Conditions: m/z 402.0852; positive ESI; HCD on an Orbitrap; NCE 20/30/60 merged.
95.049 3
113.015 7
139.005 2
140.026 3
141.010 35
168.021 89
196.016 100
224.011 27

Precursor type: [M+H]+. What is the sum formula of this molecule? C19H16ClN3O5. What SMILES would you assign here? COc1ccc(-c2noc(CN3C(=O)COc4ccc(Cl)cc43)n2)c(OC)c1.
